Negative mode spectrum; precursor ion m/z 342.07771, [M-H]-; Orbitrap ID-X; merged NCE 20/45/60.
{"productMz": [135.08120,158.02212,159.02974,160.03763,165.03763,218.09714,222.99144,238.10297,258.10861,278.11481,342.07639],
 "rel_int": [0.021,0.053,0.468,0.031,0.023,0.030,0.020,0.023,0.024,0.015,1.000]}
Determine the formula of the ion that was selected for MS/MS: C16H15F3NO2S-
What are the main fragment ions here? 160.03763 C7H5F3N-; 158.02212 C7H3F3N-
m/z 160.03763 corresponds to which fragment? C7H5F3N-
Proposed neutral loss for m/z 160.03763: C9H10O2S
Chemical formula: C16H16F3NO2S
Functional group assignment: aniline nitrogen; sulfonamide; benzene ring; trifluoromethyl
Translate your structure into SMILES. c1c(NS(=O)(=O)c2c(C)cc(C)cc2C)cccc1C(F)(F)F
Which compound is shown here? m-3M3FBS
